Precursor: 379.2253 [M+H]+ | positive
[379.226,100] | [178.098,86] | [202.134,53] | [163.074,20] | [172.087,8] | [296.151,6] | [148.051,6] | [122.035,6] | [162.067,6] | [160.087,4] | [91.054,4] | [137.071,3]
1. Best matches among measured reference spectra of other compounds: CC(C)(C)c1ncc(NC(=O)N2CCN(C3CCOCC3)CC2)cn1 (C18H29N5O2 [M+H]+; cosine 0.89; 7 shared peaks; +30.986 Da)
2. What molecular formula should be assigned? C21H26N6O
3. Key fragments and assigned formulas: 202.134 C12H16N3+; 178.098 C9H12N3O+; 162.067 C8H8N3O+; 160.087 C9H10N3+; 122.035 C5H4N3O+
4. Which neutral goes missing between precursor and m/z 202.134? C9H11N3O
5. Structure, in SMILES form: Cc1nc(C(=O)Nc2cnc(C(C)(C)C)nc2)nn1-c1ccccc1C(C)C
6. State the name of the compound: N-(2-tert-butylpyrimidin-5-yl)-5-methyl-1-[2-(propan-2-yl)phenyl]-1H-1,2,4-triazole-3-carboxamide
7. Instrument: Bruker timsTOF Pro 2
8. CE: stepped 20/40/60 eV
9. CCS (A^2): 208.8
